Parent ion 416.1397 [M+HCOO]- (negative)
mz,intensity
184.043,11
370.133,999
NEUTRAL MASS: 371.1416
CANDIDATE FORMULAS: C18H21N5O2S (-0.3 ppm), C13H24F3N5S2 (-2.8 ppm), C11H23F5N3O3P (+4.8 ppm); 38 CHNOPSFCl formulas within 5 ppm
FORMULA: C18H21N5O2S
RDBE: 11
GROUPS: sulfonamide, benzene ring
SMILES: c1ccn(-c2ccc(NCCNS(=O)(=O)c3cc(C)ccc3C)nn2)c1
INSTRUMENT: Orbitrap ID-X
COLLISION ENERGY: NCE 15
